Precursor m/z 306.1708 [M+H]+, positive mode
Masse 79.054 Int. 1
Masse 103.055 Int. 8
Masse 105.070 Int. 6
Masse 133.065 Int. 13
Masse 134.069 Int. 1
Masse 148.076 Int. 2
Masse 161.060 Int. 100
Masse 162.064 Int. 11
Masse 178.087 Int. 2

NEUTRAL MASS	305.1627
FORMULA	C17H23NO4
FRAGMENTS	161.060 C10H9O2+; 133.065 C9H9O+; 103.055 C8H7+
RDBE	7
SMILES	CCC(CC)(CNC(=O)c1ccc2c(c1)CCOC2)C(=O)O
INSTRUMENT	Bruker timsTOF Pro 2
COLLISION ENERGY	40 eV
CCS	175.8
